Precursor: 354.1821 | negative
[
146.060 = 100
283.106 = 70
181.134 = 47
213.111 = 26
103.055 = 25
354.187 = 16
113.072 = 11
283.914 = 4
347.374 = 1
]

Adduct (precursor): [M-H]-. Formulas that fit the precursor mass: C20H25N3O3 (-0.6 ppm), C12H29N5O5S (+1.2 ppm), C15H25F4N3O2 (+3.1 ppm), C13H30N3O6P (+6.1 ppm); 44 CHNOPSFCl formulas within 10 ppm. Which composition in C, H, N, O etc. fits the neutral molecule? C20H25N3O3. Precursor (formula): C20H24N3O3-. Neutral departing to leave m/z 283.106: C4H9N. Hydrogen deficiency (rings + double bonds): 10. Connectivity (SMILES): Cc1cc(C(=O)N2CC(C)OC3(CCOCC3)C2)nn1-c1ccccc1. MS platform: Bruker timsTOF Pro 2. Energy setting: 40 eV. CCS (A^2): 188.6.
